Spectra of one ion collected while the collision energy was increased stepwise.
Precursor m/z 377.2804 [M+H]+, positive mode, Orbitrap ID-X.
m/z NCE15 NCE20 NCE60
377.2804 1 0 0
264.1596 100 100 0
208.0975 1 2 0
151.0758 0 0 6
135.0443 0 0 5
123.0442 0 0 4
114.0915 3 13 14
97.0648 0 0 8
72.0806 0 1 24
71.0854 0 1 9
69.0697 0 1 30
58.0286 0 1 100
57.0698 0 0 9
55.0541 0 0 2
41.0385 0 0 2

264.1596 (C15H22NO3+) rules the low-energy spectrum, and 58.0286 (C2H4NO+) rules the high-energy one.
1. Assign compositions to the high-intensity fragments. 264.1596 C15H22NO3+; 114.0915 C6H12NO+; 72.0806 C4H10N+; 69.0697 C5H9+; 58.0286 C2H4NO+
2. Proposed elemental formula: C22H36N2O3
3. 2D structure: CCOc1cc(CNC2CCC(C)CC2)ccc1OCC(=O)NC(C)(C)C
